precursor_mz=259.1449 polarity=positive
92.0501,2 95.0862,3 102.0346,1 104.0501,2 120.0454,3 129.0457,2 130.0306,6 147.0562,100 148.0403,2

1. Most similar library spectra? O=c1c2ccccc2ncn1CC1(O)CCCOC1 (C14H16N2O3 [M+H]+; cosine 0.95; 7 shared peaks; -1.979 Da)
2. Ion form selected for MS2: [M+H]+
3. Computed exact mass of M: 258.1368
4. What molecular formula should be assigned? C15H18N2O2
5. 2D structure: O=c1c2ccccc2ncn1CC1(O)CCCCC1
6. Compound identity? 3-[(1-hydroxycyclohexyl)methyl]-3,4-dihydroquinazolin-4-one
7. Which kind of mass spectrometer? Bruker timsTOF Pro 2
8. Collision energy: 40 eV
9. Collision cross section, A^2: 158.8
